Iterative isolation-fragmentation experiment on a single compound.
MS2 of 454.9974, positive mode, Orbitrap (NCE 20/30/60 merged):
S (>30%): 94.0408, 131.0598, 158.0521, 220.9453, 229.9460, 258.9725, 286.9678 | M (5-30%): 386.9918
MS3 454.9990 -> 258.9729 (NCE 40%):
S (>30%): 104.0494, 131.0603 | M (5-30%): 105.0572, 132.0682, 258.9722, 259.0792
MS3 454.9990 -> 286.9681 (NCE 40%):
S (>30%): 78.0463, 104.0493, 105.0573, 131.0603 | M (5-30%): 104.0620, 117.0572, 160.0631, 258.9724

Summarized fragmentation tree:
C14H12F4IN4O+ -(C6H4F4N2O)-> C8H8IN2+
C14H12F4IN4O+ -(C5H4F4N2)-> C9H8IN2O+
{"adduct": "[M+H]+", "formula": "C14H11F4IN4O", "smiles": "O=C(Cn1nc(C(F)F)cc1C(F)F)NN=Cc1cccc(I)c1", "name": "2-[3,5-bis(difluoromethyl)-1H-pyrazol-1-yl]-N'-(3-iodobenzylidene)acetohydrazide"}
